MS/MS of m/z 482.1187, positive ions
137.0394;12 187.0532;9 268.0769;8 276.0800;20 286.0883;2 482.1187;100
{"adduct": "[M+H]+", "formula": "C24H20FN3O5S", "smiles": "CCOC(=O)c1sc(N2C(=O)C(=O)C(=C(O)c3ccc(C)c(F)c3)C2c2cccnc2)nc1C", "instrument": "Orbitrap ID-X", "collision_energy": "20% (normalized)"}
